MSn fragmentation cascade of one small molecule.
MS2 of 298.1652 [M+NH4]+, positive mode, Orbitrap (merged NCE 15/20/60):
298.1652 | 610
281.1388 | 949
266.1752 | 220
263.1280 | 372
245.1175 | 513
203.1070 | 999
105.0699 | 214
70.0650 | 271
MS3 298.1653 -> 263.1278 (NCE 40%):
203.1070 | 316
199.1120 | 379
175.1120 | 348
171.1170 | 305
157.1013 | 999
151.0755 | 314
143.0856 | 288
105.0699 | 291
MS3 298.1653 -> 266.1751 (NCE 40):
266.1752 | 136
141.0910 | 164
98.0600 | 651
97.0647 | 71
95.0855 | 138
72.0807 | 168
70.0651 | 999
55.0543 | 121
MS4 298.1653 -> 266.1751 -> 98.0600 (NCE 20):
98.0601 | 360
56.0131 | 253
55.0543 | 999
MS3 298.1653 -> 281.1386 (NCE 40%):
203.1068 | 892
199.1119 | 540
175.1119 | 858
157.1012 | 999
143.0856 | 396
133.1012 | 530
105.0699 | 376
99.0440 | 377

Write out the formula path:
C15H24NO5+ -(H5NO)-> C15H19O4+
C15H24NO5+ -(O2)-> C15H24NO3+
C15H24NO5+ -(H3N)-> C15H21O5+
Q: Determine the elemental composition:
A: C15H20O5
Q: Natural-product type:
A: Terpenoids > Sesquiterpenoids
Q: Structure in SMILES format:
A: C=C1C(=O)OC2C1CCC(C)C1(CCC(=O)O1)C2(C)O
Q: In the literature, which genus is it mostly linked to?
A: Ambrosia
